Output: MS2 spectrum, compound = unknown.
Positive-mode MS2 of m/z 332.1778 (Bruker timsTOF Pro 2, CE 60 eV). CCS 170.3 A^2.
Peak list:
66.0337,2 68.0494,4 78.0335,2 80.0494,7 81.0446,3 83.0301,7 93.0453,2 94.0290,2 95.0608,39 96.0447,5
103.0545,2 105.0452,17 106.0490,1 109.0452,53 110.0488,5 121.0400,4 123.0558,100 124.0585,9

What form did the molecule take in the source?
[M+H]+
Top-ranked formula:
C18H22FN3O2
Elucidated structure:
Cc1ccc(=O)n(CC(=O)NC(Cc2ccc(F)cc2)C(C)C)n1
